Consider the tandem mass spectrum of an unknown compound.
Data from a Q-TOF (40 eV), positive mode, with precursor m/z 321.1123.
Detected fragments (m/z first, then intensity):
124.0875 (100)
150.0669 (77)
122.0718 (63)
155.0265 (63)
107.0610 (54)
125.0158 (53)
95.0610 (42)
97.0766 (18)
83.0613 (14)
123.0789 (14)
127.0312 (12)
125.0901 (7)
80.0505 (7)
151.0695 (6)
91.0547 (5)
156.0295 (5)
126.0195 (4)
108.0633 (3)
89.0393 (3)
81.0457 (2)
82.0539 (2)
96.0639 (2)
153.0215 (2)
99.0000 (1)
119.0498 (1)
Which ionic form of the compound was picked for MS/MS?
[M+H]+
Major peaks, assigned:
155.0265 C8H8ClO+, 150.0669 C7H8N3O+, 127.0312 C7H8Cl+, 125.0158 C7H6Cl+, 124.0875 C6H10N3+, 122.0718 C6H8N3+, 107.0610 C6H7N2+, 95.0610 C5H7N2+
Interpret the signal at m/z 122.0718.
C6H8N3+
Seeing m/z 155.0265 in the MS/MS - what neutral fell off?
C7H10N4O
Do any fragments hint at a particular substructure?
125.0158 = chlorobenzyl, 91.0547 = benzyl/tropylium
Which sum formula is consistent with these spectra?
C15H17ClN4O2
Unsaturation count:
9
What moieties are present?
methoxy; urea; benzene ring; pyrimidine; aryl chloride
Putative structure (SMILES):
COc1cccc(Cl)c1CNC(=O)NCc1ccnc(C)n1
